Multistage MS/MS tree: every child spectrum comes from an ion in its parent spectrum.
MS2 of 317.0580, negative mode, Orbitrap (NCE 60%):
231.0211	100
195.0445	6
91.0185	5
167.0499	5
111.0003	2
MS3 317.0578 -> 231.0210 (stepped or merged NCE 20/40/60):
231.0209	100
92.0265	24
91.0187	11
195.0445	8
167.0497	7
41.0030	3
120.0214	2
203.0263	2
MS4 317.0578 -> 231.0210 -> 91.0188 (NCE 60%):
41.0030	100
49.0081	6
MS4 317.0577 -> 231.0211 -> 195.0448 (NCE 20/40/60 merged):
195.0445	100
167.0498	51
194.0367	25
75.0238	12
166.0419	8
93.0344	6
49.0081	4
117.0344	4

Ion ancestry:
C17H14ClO4- -(C4H6O2)-> C13H8ClO2- -(C7H5ClO)-> C6H3O-
C17H14ClO4- -(C4H6O2)-> C13H8ClO2- -(ClH)-> C13H7O2-
1. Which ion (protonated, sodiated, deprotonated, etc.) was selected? [M-H]-
2. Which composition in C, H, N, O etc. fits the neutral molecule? C17H15ClO4
3. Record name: Fenofibric acid
4. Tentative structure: CC(C)(Oc1ccc(C(=O)c2ccc(Cl)cc2)cc1)C(=O)O
